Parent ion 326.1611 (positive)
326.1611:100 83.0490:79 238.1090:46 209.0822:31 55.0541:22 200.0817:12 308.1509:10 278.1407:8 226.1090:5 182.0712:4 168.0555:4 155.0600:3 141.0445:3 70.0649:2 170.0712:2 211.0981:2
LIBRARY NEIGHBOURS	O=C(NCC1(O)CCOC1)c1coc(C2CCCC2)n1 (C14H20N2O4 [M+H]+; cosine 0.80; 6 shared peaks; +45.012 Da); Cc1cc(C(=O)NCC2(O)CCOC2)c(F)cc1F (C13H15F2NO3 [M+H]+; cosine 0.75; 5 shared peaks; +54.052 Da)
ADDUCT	[M+H]+
FORMULA	C17H19N5O2
PRECURSOR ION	C17H20N5O2+
FRAGMENTS	238.1090 C13H12N5+; 209.0822 C12H9N4+; 83.0490 C5H7O+
GROUPS	alcohol; benzene ring; pyrazole; pyrimidine
SMILES	N(CC1(O)CCOC1)c1nc(C)nc2c1cnn2-c1ccccc1
INSTRUMENT	Orbitrap ID-X
COLLISION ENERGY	NCE 20/45/60 merged
